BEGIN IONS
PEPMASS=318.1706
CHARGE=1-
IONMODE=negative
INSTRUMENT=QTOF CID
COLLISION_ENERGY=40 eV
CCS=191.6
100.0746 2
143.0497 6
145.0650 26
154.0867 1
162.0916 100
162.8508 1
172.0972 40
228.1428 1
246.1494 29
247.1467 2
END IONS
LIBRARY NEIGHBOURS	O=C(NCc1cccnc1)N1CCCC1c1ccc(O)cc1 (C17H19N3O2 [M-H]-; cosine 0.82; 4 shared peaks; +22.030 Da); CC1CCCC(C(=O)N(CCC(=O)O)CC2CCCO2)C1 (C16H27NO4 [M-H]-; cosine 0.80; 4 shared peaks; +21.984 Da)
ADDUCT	[M-H]-
NEUTRAL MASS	319.1784
CANDIDATE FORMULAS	C18H25NO4 (-1.5 ppm), C12H26N5O3P (+1.7 ppm), C11H25N7O2S (-3.7 ppm), C15H26FNO5 (-5.1 ppm); 20 CHNOPSFCl formulas within 10 ppm
FORMULA	C18H25NO4
PRECURSOR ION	C18H24NO4-
FRAGMENTS	246.1494 C15H20NO2-; 172.0972 C8H14NO3-; 162.0916 C10H12NO-; 145.0650 C10H9O-; 143.0497 C10H7O-
SMILES	Cc1ccccc1CCC(=O)N(CCC(=O)O)CC1CCCO1
